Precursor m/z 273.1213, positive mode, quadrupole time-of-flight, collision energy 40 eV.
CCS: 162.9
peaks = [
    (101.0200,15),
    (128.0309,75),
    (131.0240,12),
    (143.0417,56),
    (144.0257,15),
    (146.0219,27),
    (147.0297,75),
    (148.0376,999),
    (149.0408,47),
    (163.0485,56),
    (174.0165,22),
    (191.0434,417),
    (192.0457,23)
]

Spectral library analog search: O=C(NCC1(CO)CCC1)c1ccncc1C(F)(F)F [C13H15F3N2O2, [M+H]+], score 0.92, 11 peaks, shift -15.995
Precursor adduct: [M+H]+
Candidate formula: C13H15F3N2O
Structure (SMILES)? CCC1(CNC(=O)c2ccncc2C(F)(F)F)CC1
Putative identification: N-[(1-ethylcyclopropyl)methyl]-3-(trifluoromethyl)pyridine-4-carboxamide
